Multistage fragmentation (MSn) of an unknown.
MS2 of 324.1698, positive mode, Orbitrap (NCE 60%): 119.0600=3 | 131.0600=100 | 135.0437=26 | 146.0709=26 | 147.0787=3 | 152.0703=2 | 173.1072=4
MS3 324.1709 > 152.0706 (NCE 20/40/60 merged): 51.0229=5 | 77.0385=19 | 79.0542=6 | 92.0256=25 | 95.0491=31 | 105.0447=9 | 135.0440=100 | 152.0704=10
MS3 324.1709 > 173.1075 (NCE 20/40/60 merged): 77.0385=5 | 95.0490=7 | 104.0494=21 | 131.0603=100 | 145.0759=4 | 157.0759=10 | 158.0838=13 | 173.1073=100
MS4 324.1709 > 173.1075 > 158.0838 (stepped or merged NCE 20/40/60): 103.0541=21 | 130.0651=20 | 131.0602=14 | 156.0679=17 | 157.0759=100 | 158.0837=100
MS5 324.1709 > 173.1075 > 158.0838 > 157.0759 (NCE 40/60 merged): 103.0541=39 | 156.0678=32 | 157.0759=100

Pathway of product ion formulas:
C19H22N3O2+ -(C11H12N2)-> C8H10NO2+
C19H22N3O2+ -(C8H9NO2)-> C11H13N2+ -(CH3)-> C10H10N2+ -(H)-> C10H9N2+
adduct	[M+H]+
formula	C19H21N3O2
smiles	COc1ccccc1C(=O)NCc1ccc2c(c1)ncn2C(C)C
name	2-METHOXY-N-{[1-(PROPAN-2-YL)-1H-1,3-BENZODIAZOL-5-YL]METHYL}BENZAMIDE
